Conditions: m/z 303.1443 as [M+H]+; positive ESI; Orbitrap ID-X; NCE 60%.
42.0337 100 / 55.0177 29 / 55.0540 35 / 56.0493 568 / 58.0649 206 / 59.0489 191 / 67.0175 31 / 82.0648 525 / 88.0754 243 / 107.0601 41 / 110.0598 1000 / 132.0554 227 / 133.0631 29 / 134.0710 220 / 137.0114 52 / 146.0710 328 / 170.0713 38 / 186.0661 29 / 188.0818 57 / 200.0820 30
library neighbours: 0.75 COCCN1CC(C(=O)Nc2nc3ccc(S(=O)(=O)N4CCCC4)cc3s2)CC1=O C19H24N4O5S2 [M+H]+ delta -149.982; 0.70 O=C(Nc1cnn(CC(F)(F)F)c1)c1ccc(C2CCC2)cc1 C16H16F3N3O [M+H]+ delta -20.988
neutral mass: 302.1379
formula: C15H18N4O3
fragments: 110.0598 C6H8NO+; 82.0648 C5H8N+; 56.0493 C3H6N+
smiles: c1cc2[nH]ncc2cc1NC(=O)C1CC(=O)N(CCOC)C1
